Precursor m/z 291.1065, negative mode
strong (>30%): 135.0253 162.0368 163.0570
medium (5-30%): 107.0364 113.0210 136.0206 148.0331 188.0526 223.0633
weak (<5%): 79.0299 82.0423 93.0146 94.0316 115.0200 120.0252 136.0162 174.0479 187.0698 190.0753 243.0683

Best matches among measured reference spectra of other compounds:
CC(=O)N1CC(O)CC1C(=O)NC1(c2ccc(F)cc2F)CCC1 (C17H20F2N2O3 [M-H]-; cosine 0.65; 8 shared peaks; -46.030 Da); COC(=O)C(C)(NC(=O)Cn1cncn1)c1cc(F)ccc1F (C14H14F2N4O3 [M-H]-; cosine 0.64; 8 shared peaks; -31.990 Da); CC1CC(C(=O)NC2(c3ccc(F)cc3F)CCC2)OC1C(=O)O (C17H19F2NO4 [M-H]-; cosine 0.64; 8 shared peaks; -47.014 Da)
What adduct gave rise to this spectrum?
[M-H]-
Monoisotopic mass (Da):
292.1136
Formulas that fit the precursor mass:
C14H14F2N4O (+0.7 ppm), C12H19F2N2O2P (-4.9 ppm), C15H23Cl2F (-7.9 ppm); 33 CHNOPSFCl formulas within 10 ppm
From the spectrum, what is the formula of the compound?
C14H14F2N4O
Which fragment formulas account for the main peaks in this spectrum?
243.0683 C12H8FN4O-; 223.0633 C12H7N4O-; 188.0526 C11H7FNO-; 162.0368 C9H5FNO-; 113.0210 C6H3F2-; 107.0364 C4H3N4-; 94.0316 C5H4NO-; 93.0146 C6H2F-
Propose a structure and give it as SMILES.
O=C(Cn1ccnn1)NC1(c2ccc(F)cc2F)CCC1
Instrument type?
Bruker timsTOF Pro 2
CE:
40 eV
Collision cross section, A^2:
163.7
